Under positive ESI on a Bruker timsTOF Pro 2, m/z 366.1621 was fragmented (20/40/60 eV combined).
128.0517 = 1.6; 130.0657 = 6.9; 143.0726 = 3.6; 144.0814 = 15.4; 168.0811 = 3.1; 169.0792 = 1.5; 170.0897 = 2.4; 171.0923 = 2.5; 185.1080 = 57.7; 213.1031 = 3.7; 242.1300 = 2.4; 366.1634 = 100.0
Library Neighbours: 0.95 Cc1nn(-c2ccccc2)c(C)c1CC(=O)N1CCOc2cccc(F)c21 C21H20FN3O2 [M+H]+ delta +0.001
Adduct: [M+H]+
Neutral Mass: 365.1540
Candidate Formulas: C21H20FN3O2 (+2.4 ppm), C18H24ClF4N (+4.1 ppm), C11H26F3N5OS2 (+4.8 ppm), C15H25F2N3O3S (-10.0 ppm); 71 CHNOPSFCl formulas within 10 ppm
Formula: C21H20FN3O2
Groups: amide, benzene ring, pyrazole, aryl fluoride
Name: 2-(3,5-dimethyl-1-phenyl-1H-pyrazol-4-yl)-1-(6-fluoro-3,4-dihydro-2H-1,4-benzoxazin-4-yl)ethan-1-one
Smiles: Cc1nn(-c2ccccc2)c(C)c1CC(=O)N1CCOc2ccc(F)cc21
